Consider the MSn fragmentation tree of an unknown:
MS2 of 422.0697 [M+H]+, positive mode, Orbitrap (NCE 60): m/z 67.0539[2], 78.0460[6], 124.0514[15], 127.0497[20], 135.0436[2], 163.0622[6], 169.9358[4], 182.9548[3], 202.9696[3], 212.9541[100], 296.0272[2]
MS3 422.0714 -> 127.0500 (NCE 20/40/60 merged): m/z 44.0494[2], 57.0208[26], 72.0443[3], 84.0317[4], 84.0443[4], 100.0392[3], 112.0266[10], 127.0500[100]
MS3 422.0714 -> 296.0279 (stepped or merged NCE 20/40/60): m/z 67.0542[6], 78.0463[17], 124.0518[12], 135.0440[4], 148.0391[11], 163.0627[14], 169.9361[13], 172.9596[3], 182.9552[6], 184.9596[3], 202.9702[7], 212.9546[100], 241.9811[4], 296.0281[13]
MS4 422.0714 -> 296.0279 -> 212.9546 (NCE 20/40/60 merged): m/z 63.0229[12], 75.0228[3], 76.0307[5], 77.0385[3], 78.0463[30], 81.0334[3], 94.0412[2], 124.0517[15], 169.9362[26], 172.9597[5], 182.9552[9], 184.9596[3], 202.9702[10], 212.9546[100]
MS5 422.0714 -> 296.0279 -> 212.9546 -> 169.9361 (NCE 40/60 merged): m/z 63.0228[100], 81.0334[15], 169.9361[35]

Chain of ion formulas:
C18H21BrN3O4+ -(C13H14BrNO2)-> C5H7N2O2+
C18H21BrN3O4+ -(C5H6N2O2)-> C13H15BrNO2+ -(C5H9N)-> C8H6BrO2+ -(C2H3O)-> C6H3BrO+
1. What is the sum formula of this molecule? C18H20BrN3O4
2. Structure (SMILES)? COc1cnc(OC2CCN(C(=O)c3cc(OC)ccc3Br)CC2)nc1
